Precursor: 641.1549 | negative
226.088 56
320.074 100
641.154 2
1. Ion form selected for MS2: [2M-H]-
2. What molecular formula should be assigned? C16H13F2NO4
3. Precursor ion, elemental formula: C32H25F4N2O8-
4. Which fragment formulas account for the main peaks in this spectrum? 320.074 C16H12F2NO4-; 226.088 C14H12NO2-
5. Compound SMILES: c1(C(=O)NCc2cccc(C(=O)O)c2)cccc(OC(F)F)c1
6. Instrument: Bruker timsTOF Pro 2
7. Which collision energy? stepped 20/40/60 eV
8. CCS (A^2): 238.6
